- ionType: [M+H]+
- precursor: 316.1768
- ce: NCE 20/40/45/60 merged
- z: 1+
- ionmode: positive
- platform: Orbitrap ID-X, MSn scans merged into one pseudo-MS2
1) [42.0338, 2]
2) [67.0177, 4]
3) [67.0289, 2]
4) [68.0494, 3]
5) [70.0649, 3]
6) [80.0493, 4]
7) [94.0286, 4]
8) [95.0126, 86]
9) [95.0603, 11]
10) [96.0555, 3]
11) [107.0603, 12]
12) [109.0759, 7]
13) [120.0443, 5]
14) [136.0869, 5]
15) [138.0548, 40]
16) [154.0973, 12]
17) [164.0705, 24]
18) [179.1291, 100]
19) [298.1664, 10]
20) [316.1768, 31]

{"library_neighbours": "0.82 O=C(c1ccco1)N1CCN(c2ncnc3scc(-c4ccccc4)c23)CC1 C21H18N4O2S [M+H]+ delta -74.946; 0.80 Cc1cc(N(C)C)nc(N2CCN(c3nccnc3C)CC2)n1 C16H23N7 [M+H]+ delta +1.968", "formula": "C16H21N5O2", "fragments": "179.1291 C9H15N4+; 164.0705 C9H10NO2+; 138.0548 C7H8NO2+; 107.0603 C6H7N2+; 95.0126 C5H3O2+", "smiles": "Cc1cc(N(C)C)nc(N2CCN(C(=O)c3ccco3)CC2)n1"}
